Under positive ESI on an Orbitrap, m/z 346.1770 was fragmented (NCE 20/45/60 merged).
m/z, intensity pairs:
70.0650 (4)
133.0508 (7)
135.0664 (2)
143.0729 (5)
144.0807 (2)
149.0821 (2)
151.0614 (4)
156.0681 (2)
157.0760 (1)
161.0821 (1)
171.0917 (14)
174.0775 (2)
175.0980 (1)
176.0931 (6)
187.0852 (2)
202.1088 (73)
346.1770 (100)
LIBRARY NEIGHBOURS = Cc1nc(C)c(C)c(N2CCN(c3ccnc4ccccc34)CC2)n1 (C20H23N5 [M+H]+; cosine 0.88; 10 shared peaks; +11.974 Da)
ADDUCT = [M+H]+
FORMULA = C19H19N7
FRAGMENTS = 202.1088 C10H12N5+, 171.0917 C11H11N2+, 133.0508 C6H5N4+
SMILES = Cn1cnc2ncnc(N3CCN(c4ccnc5ccccc45)CC3)c21
